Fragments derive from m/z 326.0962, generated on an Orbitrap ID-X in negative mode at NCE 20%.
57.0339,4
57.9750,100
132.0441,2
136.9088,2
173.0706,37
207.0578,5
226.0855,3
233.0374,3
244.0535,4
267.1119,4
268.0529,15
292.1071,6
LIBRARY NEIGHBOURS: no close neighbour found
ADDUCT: [M-H]-
NEUTRAL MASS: 327.1041
FORMULA: C17H17N3O2S
PRECURSOR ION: C17H16N3O2S-
FRAGMENTS: 267.1119 C16H15N2O2-, 244.0535 C12H10N3OS-, 173.0706 C10H9N2O-, 57.9750 CNS-
SMILES: CC1=C(C(=O)Nc2ccccc2)C(c2ccc(C)o2)NC(=S)N1
